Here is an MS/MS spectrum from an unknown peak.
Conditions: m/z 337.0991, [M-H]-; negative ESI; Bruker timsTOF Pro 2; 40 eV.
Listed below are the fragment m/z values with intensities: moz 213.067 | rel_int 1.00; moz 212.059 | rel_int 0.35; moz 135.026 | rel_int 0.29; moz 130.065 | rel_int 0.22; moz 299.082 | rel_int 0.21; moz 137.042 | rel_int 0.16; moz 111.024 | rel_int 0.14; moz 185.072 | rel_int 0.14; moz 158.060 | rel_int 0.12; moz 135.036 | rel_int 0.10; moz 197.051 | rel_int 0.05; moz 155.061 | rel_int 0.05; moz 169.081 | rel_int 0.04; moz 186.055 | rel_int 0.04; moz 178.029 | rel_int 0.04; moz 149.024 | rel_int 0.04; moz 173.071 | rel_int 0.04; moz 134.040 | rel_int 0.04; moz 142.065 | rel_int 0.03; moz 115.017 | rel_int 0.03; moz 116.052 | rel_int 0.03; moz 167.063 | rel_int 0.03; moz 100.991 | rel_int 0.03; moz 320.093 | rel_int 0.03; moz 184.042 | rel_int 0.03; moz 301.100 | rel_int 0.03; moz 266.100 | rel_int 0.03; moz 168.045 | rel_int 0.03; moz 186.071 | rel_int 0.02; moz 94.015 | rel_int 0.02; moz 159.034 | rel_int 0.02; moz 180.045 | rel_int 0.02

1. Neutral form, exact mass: 338.1067
2. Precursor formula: C19H14FN2O3-
3. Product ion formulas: 299.082 C19H11N2O2-, 213.067 C12H9N2O2-, 212.059 C12H8N2O2-, 185.072 C11H9N2O-, 137.042 C8H6FO-, 135.026 C8H4FO-, 130.065 C9H8N-, 111.024 C9H3-
4. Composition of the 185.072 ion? C11H9N2O-
5. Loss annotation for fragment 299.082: FH3O
6. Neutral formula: C19H15FN2O3
7. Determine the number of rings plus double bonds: 13
8. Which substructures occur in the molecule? amide; benzene ring; furan; aryl fluoride
9. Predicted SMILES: NC(=O)C1Cc2ccccc2CN1C(=O)c1cc2cc(F)ccc2o1
